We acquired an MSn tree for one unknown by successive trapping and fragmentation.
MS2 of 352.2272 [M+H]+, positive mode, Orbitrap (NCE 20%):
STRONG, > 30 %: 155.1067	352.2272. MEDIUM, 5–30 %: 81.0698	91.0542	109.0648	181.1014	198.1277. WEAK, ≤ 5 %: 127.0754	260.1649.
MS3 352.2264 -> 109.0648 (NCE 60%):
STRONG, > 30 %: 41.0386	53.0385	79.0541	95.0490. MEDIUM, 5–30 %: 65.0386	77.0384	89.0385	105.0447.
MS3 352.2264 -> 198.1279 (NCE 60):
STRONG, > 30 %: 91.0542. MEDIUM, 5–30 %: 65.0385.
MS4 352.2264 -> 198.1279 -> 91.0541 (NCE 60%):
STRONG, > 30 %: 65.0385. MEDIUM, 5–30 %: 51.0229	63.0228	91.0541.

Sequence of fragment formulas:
C23H30NO2+ -(C16H21NO)-> C7H9O+
C23H30NO2+ -(C9H14O2)-> C14H16N+ -(C7H9N)-> C7H7+
FORMULA: C23H29NO2
SMILES: CCOC(=O)C1CCC(N(Cc2ccccc2)Cc2ccccc2)CC1
